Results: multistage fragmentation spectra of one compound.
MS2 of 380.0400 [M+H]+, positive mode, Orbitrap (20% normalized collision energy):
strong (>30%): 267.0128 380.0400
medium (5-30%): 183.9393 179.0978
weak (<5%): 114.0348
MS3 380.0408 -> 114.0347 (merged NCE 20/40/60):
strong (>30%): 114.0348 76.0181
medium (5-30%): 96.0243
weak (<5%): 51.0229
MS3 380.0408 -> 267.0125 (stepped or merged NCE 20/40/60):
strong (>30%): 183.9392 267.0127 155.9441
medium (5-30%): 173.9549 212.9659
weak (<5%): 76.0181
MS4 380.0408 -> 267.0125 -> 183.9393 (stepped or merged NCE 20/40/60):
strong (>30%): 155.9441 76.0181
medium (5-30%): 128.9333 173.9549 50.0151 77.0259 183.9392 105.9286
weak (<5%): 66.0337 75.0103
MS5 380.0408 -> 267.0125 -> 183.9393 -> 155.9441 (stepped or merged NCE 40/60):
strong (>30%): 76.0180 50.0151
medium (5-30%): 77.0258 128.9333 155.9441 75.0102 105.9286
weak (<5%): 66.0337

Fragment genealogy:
C16H16BrFN3O2+ -(C11H11BrN2O)-> C5H5FNO+
C16H16BrFN3O2+ -(C5H4FNO)-> C11H12BrN2O+ -(C5H9N)-> C6H3BrNO+ -(CO)-> C5H3BrN+
Formula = C16H15BrFN3O2
Smiles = O=C(c1cncc(Br)c1)N1CCC(COc2ccc(F)cn2)C1
